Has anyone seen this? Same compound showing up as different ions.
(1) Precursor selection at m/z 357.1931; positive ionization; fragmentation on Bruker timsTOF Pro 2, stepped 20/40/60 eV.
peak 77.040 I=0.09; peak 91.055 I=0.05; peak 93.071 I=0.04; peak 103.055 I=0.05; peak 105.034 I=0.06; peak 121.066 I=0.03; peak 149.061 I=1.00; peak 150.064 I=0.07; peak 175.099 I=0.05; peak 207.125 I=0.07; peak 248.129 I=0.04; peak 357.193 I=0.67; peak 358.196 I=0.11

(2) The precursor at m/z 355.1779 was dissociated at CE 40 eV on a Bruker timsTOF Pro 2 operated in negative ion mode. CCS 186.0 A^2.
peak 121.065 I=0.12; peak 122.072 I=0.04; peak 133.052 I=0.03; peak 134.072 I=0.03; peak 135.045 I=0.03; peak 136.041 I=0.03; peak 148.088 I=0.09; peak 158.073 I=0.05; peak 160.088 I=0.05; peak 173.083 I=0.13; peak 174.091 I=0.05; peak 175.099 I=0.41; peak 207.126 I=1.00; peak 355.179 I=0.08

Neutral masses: 356.1858 from 357.1931 as [M+H]+, 356.1852 from 355.1779 as [M-H]-.
- What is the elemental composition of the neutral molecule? C19H24N4O3
- Annotate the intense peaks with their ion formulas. from the [M+H]+ precursor, 207.125 C10H15N4O+, 149.061 C9H9O2+, 105.034 C7H5O+, 91.055 C7H7+, 77.040 C6H5+
- Proposed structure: c1(CN2CC(OC)CC2c2nc(C3CC3)n[nH]2)cccc2c1OCCO2
